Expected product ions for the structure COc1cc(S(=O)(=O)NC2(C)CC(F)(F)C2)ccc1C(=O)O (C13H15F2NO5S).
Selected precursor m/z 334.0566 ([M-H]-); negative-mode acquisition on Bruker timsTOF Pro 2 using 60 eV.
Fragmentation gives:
[75.0232,150] (C6H3-); [80.0497,81] (C5H6N-); [92.0253,135] (C6H4O-); [103.0419,105]; [106.0415,1000] (C7H6O-); [107.0366,103]; [107.0489,280] (C7H7O-); [130.0420,532]; [131.0371,336]; [136.0160,94]; [171.0119,145] (C7H7O3S-); [196.0078,82] (C8H6NO3S-)
